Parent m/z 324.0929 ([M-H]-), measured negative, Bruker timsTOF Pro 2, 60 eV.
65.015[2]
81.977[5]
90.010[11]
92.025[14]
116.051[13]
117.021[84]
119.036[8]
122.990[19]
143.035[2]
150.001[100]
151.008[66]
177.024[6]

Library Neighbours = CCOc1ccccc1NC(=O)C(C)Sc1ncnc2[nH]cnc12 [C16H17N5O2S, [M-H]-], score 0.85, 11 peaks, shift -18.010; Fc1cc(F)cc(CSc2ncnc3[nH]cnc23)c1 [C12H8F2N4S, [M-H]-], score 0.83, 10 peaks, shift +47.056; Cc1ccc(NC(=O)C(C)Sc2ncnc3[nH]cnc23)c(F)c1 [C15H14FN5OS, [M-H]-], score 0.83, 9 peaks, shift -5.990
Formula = C16H15N5OS
Fragments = 151.008 C5H3N4S-; 117.021 C5HN4-; 116.051 C8H6N-
Smiles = CC(Sc1ncnc2[nH]cnc12)C(=O)N1CCc2ccccc21
Name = 1-(2,3-dihydro-1H-indol-1-yl)-2-(9H-purin-6-ylsulfanyl)propan-1-one
